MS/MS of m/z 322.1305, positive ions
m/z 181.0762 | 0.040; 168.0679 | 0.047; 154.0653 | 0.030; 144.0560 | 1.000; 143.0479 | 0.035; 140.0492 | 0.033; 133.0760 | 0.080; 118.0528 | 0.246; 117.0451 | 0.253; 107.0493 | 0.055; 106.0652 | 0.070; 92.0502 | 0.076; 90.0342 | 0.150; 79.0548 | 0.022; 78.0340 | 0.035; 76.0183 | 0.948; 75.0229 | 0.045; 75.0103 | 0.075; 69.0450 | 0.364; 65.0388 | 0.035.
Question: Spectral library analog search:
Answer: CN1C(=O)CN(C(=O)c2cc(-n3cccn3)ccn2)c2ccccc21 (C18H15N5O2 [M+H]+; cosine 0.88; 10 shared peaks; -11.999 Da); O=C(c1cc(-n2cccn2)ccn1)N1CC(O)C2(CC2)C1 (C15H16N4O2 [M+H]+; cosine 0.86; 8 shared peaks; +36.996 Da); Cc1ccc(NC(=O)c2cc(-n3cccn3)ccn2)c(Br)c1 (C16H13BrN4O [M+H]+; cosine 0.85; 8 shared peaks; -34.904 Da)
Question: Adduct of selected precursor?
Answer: [M+H]+
Question: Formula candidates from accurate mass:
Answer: C11H20ClF4N3O (+0.4 ppm), C17H15N5O2 (+2.0 ppm), C12H15F4N5O (+6.1 ppm); 44 CHNOPSFCl formulas within 10 ppm
Question: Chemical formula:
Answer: C17H15N5O2
Question: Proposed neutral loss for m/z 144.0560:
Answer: C9H10N2O2
Question: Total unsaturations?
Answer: 13
Question: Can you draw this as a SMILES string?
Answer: CNC(=O)c1cccc(NC(=O)c2cc(-n3cccn3)ccn2)c1
Question: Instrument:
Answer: Bruker timsTOF Pro 2
Question: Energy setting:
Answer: 60 eV
Question: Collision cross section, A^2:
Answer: 178.2
